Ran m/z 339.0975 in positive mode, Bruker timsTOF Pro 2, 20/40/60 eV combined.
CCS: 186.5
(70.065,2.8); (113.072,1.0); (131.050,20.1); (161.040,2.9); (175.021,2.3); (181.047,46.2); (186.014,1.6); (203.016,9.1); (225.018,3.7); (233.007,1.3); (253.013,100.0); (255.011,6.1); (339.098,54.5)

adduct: [M+H]+
neutral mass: 338.0901
formula: C16H16F2N2O2S
smiles: O=C(NC1CCNC1)c1ccc(-c2ccc(OC(F)F)cc2)s1
